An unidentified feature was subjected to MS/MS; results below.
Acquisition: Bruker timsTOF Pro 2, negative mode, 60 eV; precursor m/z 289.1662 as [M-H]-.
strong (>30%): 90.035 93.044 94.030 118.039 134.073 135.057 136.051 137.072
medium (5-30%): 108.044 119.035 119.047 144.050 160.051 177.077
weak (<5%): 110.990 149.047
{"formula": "C15H22N4O2", "groups": "amide, phenol, aniline nitrogen, pyrrolidine, pyrimidine", "smiles": "C=C(C)CC(C)C(=O)N1CCC(c2cc(O)nc(N)n2)C1"}
